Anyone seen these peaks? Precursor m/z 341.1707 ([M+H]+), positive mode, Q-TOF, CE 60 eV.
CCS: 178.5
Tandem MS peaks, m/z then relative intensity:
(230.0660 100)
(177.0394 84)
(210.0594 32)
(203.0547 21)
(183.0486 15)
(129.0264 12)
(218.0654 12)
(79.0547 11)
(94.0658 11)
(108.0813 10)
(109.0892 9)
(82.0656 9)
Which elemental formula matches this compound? C15H19F3N6. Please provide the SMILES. N1(c2cc(C)nc3nc(C(F)(F)F)nn23)CC2CCN(C)CC2C1.
